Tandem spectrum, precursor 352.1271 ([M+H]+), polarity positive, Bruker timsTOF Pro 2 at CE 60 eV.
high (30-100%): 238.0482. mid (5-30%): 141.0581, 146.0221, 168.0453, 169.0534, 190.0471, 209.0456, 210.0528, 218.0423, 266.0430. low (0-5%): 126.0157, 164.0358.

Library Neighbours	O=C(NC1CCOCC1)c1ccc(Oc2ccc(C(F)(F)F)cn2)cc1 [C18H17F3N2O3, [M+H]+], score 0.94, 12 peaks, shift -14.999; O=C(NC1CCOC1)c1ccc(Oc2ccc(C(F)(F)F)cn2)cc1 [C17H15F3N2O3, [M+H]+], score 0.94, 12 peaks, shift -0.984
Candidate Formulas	C17H16F3N3O2 (+1.0 ppm), C10H24F2N3O4PS (+1.4 ppm), C12H19F6N3S (-1.6 ppm), C11H18F5N3O4 (-5.5 ppm); 77 CHNOPSFCl formulas within 10 ppm
Formula	C17H16F3N3O2
Precursor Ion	C17H17F3N3O2+
Name	1-(4-{[5-(trifluoromethyl)pyridin-2-yl]oxy}benzoyl)pyrrolidin-3-amine
Smiles	C1CN(C(=O)c2ccc(Oc3ccc(C(F)(F)F)cn3)cc2)CC1N
